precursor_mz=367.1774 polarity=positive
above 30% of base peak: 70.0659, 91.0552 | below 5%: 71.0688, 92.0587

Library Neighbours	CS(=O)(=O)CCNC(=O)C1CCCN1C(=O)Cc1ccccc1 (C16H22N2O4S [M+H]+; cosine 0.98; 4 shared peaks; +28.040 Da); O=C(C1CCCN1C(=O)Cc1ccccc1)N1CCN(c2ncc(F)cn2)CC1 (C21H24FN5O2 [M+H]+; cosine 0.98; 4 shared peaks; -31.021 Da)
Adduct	[M+H]+
Neutral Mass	366.1692
Formula	C20H22N4O3
Fragments	91.0552 C7H7+; 70.0659 C4H8N+
Smiles	NC(=O)Nc1cccc(NC(=O)C2CCCN2C(=O)Cc2ccccc2)c1
Name	N-[3-(carbamoylamino)phenyl]-1-(2-phenylacetyl)pyrrolidine-2-carboxamide
Instrument	Bruker timsTOF Pro 2
Collision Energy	60 eV
Ccs	189.6
